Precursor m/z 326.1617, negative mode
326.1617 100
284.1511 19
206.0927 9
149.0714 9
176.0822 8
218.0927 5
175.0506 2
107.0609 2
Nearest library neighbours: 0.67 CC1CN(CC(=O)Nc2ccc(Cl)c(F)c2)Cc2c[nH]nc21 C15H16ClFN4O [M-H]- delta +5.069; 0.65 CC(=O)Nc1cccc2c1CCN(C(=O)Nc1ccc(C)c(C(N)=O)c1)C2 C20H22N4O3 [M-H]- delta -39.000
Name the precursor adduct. [M-H]-
Formula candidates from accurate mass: C17H21N5O2 (-1.7 ppm), C16H25NO6 (+2.4 ppm), C12H24F3N5S (-4.5 ppm), C11H27Cl2N7 (-4.7 ppm); 14 CHNOPSFCl formulas within 5 ppm
Candidate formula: C17H21N5O2
Which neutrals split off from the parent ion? C2H2O (ketene) to 284.1511
Predicted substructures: amide; tertiary amine; benzene ring; pyrazole
Proposed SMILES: CC(=O)Nc1cccc(NC(=O)CN2Cc3cn[nH]c3C(C)C2)c1
Which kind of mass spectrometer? Orbitrap ID-X
Collision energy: NCE 20%
